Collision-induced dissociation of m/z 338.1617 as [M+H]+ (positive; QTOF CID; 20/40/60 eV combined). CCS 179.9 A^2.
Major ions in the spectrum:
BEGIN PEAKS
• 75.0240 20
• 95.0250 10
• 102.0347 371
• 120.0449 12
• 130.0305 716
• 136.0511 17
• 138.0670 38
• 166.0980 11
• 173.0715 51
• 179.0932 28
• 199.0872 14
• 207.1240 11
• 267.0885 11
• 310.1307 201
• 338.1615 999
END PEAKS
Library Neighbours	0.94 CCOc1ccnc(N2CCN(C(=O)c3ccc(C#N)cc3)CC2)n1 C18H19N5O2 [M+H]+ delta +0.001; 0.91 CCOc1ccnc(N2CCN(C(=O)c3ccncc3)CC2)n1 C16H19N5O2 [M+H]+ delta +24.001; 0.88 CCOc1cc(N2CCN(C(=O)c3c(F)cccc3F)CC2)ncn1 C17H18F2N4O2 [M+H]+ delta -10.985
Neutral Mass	337.1539
Formula	C18H19N5O2
Precursor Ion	C18H20N5O2+
Neutral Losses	C2H4 (ethylene) to 310.1307
Smiles	n1ccc(OCC)nc1N1CCN(C(=O)c2cccc(C#N)c2)CC1
Name	3-[4-(4-ethoxypyrimidin-2-yl)piperazine-1-carbonyl]benzonitrile
